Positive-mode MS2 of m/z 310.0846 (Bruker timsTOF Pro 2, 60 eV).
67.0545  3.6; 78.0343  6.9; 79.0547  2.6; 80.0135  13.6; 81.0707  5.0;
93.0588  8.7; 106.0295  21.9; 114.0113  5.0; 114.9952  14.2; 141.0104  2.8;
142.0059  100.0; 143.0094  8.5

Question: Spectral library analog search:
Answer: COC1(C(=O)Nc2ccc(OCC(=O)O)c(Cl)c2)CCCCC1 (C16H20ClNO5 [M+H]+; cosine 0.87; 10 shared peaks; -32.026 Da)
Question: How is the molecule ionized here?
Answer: [M+H]+
Question: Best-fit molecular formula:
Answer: C15H16ClNO4
Question: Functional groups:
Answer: carboxylic acid, amide, benzene ring, aryl chloride
Question: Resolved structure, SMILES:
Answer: O=C(O)COc1ccc(NC(=O)CC2C=CCC2)cc1Cl
